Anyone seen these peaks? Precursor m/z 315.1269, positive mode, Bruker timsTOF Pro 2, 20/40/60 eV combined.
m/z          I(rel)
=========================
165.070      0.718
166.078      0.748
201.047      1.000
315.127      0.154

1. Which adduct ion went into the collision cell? [M+H]+
2. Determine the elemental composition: C18H19ClN2O
3. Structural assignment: O=C(NC(c1ccccc1)c1cccc(Cl)c1)C1CCNC1
